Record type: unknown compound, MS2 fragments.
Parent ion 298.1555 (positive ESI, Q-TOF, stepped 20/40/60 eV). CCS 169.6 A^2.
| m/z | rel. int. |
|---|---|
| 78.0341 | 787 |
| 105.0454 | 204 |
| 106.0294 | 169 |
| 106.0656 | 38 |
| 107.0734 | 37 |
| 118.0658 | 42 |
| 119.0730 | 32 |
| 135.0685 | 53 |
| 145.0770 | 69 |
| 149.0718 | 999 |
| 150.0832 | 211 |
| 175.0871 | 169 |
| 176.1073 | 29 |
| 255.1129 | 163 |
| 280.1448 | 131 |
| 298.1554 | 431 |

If [M+H]+ is correct, the neutral compound is 298.1555 - 1.0073 = 297.1482 Da.
There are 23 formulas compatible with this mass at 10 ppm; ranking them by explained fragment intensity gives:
C17H19N3O2 +1.7 ppm, 93%
C10H16FN9O +6.9 ppm, 93%
C14H23N3O2S -9.7 ppm, 91%
C12H20ClN7 +4.6 ppm, 89%
C14H20FN3O3 -2.2 ppm, 88%
Result: C17H19N3O2 (+1.7 ppm, RDBE 10). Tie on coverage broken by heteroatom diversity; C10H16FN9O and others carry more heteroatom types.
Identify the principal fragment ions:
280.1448 C17H18N3O+, loss of water (H2O)
255.1129 C15H15N2O2+, loss of C2H5N
175.0871 C10H11N2O+, loss of C7H9NO
149.0718 C8H9N2O+, loss of C9H11NO
145.0770 C9H9N2+, loss of C8H11NO2
135.0685 C8H9NO+, loss of C9H11N2O
106.0294 C6H4NO+, loss of C11H16N2O
105.0454 C6H5N2+, loss of C11H15NO2
78.0341 C5H4N+, loss of C12H16N2O2
Confirmed: COc1cccc(N2CCN(C(=O)c3ccccn3)CC2)c1 (C17H19N3O2).
